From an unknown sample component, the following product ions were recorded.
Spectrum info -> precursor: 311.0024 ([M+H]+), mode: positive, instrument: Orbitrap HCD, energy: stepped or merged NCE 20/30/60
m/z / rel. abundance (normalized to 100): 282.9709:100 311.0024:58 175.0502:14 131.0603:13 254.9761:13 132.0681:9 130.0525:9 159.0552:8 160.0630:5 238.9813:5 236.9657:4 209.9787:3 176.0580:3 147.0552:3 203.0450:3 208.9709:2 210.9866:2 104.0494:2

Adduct [M+H]+ -> M = 311.0024 - 1.0073 = 309.9951 Da
Elemental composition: C12H11BrN2O3, -0.6 ppm, RDBE 8.
Diagnostic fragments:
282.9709 C10H8BrN2O3+, loss of ethylene (C2H4)
254.9761 C9H8BrN2O2+, loss of C3H4O
175.0502 C9H7N2O2+, loss of C3H5BrO
159.0552 C9H7N2O+, loss of C3H5BrO2
132.0681 C8H8N2+, loss of C4H4BrO3
131.0603 C8H7N2+, loss of C4H5BrO3
130.0525 C8H6N2+, loss of C4H6BrO3
Fragment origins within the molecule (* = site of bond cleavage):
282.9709 *OC(=O)c1cnc2ccc(OC)nc2c1Br
159.0552 *c1cnc2ccc(OC)nc2c1*
Match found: C12H11BrN2O3 / c1(C(=O)OCC)cnc2ccc(OC)nc2c1Br
